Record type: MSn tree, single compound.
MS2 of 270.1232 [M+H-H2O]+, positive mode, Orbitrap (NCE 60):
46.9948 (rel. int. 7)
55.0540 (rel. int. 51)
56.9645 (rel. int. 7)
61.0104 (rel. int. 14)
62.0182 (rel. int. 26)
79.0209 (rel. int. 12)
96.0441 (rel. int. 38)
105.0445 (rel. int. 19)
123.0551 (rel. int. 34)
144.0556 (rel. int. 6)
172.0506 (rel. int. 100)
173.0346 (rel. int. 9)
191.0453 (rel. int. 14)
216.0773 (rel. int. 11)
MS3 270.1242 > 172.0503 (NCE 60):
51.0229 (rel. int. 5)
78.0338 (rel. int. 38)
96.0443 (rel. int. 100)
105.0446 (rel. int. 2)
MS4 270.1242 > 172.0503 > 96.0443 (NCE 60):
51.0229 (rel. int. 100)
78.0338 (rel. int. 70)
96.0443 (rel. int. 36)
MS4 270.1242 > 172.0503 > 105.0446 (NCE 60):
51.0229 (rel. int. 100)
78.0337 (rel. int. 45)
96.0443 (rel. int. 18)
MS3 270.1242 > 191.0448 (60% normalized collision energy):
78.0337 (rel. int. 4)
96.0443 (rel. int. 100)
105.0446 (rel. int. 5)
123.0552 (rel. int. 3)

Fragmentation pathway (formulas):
C15H16N3O2+ -(C6H10O)-> C9H6N3O+ -(C4N2)-> C5H6NO+
{"formula": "C15H17N3O3", "smiles": "O=C(c1cnc2ccccn2c1=O)N(CCO)C1CCC1"}
